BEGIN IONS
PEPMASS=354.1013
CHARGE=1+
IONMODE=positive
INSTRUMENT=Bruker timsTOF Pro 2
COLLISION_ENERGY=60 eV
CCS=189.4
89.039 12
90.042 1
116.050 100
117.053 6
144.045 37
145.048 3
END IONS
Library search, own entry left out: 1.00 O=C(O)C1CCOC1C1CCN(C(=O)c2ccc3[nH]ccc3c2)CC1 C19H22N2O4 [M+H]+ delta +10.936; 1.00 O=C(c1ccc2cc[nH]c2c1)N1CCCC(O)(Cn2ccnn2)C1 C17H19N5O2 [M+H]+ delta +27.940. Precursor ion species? [M+H]+. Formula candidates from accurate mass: C19H16ClN3O2 (+2.6 ppm), C12H19NO11 (-5.1 ppm), C13H24Cl2F3NS (-5.2 ppm), C12H23Cl2F2NO4 (-9.1 ppm); 98 CHNOPSFCl formulas within 10 ppm. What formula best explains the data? C19H16ClN3O2. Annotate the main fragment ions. 144.045 C9H6NO+, 116.050 C8H6N+, 89.039 C7H5+. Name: N-[1-(3-chlorophenyl)-2-oxopyrrolidin-3-yl]-1H-indole-6-carboxamide. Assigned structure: c1cc(Cl)cc(N2CCC(NC(=O)c3ccc4cc[nH]c4c3)C2=O)c1.
